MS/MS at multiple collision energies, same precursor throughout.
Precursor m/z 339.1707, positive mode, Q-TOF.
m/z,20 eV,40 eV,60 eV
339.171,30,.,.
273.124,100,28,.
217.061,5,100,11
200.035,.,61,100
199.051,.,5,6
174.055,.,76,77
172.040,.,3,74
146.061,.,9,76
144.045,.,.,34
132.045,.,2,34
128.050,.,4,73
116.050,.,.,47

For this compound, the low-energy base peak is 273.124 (C15H17N2O3+) and the high-energy base peak is 200.035 (C11H6NO3+).
{"adduct": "[M+H-H2O]+", "formula": "C20H24N2O4", "name": "3-({4-[(butan-2-yl)carbamoyl]phenyl}carbamoyl)bicyclo[2.2.1]hept-5-ene-2-carboxylic acid", "smiles": "CCC(C)NC(=O)c1ccc(NC(=O)C2C3C=CC(C3)C2C(=O)O)cc1"}
